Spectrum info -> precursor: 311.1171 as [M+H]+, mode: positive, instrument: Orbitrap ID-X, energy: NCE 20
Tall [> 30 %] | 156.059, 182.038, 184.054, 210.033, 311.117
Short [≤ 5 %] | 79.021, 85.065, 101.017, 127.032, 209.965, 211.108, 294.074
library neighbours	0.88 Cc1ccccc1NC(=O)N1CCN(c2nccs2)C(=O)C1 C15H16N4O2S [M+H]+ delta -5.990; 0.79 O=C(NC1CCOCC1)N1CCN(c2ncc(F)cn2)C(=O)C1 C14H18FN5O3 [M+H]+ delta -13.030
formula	C13H18N4O3S
smiles	O=C(NC1CCOCC1)N1CCN(c2nccs2)C(=O)C1
